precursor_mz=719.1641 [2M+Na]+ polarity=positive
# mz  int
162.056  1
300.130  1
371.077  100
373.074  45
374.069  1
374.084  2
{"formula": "C17H17ClN2O4", "smiles": "O=C(Nc1cccc(C(=O)N2CCCC(O)C2)c1)c1ccc(Cl)o1", "instrument": "Bruker timsTOF Pro 2", "collision_energy": "60 eV", "ccs": "262.7"}
